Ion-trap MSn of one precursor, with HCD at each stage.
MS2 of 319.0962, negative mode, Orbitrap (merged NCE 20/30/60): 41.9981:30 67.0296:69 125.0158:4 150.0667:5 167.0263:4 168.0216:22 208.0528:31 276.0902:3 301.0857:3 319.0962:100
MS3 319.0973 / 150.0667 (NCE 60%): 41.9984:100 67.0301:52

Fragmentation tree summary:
C15H16ClN4O2-, minus C8H8ClNO gives C7H8N3O-
1. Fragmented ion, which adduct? [M-H]-
2. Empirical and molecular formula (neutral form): C15H17ClN4O2
3. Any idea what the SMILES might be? O=C(NC(C)(Cn1cccn1)C(N)=O)c1ccc(Cl)c(C)c1
